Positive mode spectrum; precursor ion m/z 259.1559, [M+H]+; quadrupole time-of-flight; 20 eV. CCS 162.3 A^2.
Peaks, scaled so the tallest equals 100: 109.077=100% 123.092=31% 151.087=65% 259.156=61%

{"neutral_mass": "258.1481", "formula": "C14H18N4O", "smiles": "Cc1ccnc(NC(=O)Cc2c(C)nn(C)c2C)c1"}
